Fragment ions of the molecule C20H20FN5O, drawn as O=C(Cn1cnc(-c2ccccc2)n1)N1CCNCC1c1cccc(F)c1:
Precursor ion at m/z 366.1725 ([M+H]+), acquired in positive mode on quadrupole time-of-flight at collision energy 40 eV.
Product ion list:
mz,intensity,formula
229.109,492,C12H13N4O+
193.115,198,C11H14FN2+
186.067,999,C10H8N3O+
179.099,277,C10H12FN2+
164.088,216,C10H11FN+
158.072,237,
150.072,267,C9H9FN+
146.072,224,
138.072,136,C8H9FN+
131.061,406,
126.067,108,
104.050,266,
